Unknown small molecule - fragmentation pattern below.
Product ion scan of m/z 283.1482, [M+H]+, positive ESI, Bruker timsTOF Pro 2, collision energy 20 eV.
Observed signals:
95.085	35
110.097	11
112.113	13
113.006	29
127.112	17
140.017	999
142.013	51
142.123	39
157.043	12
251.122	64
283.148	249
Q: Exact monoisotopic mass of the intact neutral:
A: 282.1402
Q: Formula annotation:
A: C14H22N2O2S
Q: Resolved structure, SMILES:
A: O=C(N)c1csc(CNC2CCCCCC2OC)c1
